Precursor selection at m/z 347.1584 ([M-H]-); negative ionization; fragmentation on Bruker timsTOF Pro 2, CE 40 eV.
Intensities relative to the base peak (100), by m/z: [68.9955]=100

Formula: C16H23F3N2O3
Groups: amide; piperidine; trifluoromethyl
Smiles: O=C(C1CCC1)N1CCC(C2OCCC2NC(=O)C(F)(F)F)CC1
